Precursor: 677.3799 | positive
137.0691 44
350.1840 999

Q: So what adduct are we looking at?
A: [2M+Na]+
Q: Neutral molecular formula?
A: C19H25N3O2
Q: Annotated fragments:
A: 350.1840 C19H25N3NaO2+; 137.0691 C5H10N2NaO+
Q: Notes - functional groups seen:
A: lactam, urea, benzene ring
Q: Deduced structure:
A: O=C1CCN(C(=O)NCC2CC23CCCc2ccccc23)CCN1
Q: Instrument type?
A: Bruker timsTOF Pro 2
Q: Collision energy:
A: 60 eV
Q: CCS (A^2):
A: 248.3
